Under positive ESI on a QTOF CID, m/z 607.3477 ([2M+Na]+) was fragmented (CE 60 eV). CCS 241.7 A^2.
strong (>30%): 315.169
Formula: C16H24N2O3
Fragments: 315.169 C16H24N2NaO3+
Rdbe: 6
